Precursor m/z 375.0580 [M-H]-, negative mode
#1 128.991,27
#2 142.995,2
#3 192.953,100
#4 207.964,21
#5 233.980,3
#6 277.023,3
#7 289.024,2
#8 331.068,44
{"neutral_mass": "376.0660", "candidate_formulas": "C15H18ClFN2O4S (-1.9 ppm), C23H14ClFO2 (-3.6 ppm), C12H12N10OS2 (+4.2 ppm); 175 CHNOPSFCl formulas within 10 ppm", "formula": "C15H18ClFN2O4S", "fragments": "331.068 C14H17ClFN2O2S-, 233.980 C8H6ClFNO2S-, 207.964 C6H4ClFNO2S-, 192.953 C6H3ClFO2S-, 128.991 C6H3ClF-", "smiles": "O=C(O)C(C1CC1)N1CCN(S(=O)(=O)c2ccc(F)c(Cl)c2)CC1", "instrument": "Bruker timsTOF Pro 2", "collision_energy": "40 eV", "ccs": "189.2"}
